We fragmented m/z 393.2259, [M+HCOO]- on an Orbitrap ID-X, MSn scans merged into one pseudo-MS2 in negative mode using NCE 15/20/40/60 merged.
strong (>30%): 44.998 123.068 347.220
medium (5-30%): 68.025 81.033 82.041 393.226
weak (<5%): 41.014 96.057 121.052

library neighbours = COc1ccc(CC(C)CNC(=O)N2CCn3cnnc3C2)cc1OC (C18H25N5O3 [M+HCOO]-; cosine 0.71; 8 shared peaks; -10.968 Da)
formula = C17H28N6O2
smiles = O=C(NCC1(N2CCOCC2)CCCCC1)N1CCn2cnnc2C1
